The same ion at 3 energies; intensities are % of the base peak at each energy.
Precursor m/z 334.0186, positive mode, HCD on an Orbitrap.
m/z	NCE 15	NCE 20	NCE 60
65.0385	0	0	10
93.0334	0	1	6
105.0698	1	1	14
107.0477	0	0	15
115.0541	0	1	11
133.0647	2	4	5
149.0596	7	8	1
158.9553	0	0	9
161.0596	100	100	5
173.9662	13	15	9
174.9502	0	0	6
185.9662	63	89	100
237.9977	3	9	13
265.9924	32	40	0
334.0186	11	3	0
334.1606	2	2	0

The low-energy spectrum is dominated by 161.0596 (C10H9O2+), the high-energy spectrum by 185.9662 (C5H5BrN3+).
adduct: [M+H]+
fragments: 265.9924 C10H9BrN3O+; 237.9977 C9H9BrN3+; 185.9662 C5H5BrN3+; 173.9662 C4H5BrN3+; 161.0596 C10H9O2+; 115.0541 C9H7+; 107.0477 C5H5N3+; 105.0698 C8H9+
formula: C14H12BrN3O2
smiles: c1(C(CNc2ncc(Br)cn2)c2ccco2)ccco1
name: N-[2,2-Bis(furan-2-yl)ethyl]-5-bromopyrimidin-2-amine
